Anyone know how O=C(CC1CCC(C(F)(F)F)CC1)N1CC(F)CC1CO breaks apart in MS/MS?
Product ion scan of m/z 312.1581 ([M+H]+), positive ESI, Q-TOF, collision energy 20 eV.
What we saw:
# Mass,Rel. Int.
102.072,0.21
120.082,0.97
145.083,0.04
165.089,0.07
193.084,0.07
294.148,0.04
312.158,1.00
